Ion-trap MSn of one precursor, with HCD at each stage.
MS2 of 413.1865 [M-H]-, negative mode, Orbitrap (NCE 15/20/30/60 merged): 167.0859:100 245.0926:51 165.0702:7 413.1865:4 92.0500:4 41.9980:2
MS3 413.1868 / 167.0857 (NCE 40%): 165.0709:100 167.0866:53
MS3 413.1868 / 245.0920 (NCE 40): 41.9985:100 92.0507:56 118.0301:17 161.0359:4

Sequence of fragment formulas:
C26H25N2O3-, minus C13H14N2O3 gives C13H11-
C26H25N2O3-, minus C13H12 gives C13H13N2O3-
Best-fit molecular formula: C26H26N2O3. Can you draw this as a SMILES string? O=C(NCC1CCCO1)c1cccc(NC(=O)C(c2ccccc2)c2ccccc2)c1.
